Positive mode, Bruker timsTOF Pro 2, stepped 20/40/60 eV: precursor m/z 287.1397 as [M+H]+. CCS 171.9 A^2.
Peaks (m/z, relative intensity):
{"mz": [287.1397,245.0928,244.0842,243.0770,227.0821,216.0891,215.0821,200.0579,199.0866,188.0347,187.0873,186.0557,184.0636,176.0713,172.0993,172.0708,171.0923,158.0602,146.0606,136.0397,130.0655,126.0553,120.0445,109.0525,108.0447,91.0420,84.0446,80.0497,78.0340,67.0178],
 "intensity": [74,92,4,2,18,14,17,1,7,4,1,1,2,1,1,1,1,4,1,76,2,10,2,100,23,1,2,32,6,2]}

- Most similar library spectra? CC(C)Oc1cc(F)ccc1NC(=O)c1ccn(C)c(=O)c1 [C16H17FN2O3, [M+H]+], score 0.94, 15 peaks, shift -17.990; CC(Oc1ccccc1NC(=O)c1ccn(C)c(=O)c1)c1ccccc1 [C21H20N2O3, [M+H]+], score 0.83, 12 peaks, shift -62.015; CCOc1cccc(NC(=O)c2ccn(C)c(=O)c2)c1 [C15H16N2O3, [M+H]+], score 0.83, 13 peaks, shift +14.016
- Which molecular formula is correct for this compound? C16H18N2O3
- Fragment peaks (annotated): 245.0928 C13H13N2O3+; 227.0821 C13H11N2O2+; 216.0891 C12H12N2O2+; 215.0821 C12H11N2O2+; 136.0397 C7H6NO2+; 109.0525 C6H7NO+; 108.0447 C6H6NO+; 80.0497 C5H6N+
- Substructures: amide; benzene ring; pyridine
- SMILES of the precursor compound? CC(C)Oc1ccccc1NC(=O)c1ccn(C)c(=O)c1
